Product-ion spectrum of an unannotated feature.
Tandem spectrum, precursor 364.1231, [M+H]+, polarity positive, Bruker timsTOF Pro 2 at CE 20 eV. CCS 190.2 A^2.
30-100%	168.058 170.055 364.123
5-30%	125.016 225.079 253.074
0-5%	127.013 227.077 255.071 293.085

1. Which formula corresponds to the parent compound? C18H19ClFN3O2
2. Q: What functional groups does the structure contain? amide; tertiary amine; benzene ring; aryl fluoride; aryl chloride
3. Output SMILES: CN(CC(=O)NCC(=O)Nc1ccc(F)cc1)Cc1ccccc1Cl
